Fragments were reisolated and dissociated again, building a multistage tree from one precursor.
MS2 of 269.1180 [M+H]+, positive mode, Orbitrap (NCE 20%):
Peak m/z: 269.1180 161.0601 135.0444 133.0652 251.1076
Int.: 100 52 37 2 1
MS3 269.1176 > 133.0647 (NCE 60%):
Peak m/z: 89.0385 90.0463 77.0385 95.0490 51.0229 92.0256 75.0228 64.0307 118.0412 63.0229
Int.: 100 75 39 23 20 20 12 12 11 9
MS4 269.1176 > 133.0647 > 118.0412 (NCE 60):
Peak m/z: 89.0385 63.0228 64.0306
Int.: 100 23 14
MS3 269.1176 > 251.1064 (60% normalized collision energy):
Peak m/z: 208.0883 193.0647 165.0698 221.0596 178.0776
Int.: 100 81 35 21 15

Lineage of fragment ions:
C17H17O3+ -(C8H8O2)-> C9H9O+ -(CH3)-> C8H6O+
C17H17O3+ -(H2O)-> C17H15O2+
- Formula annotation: C17H16O3
- State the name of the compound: 4,4'-Dimethoxychalcone
- Translate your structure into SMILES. COc1ccc(C=CC(=O)c2ccc(OC)cc2)cc1
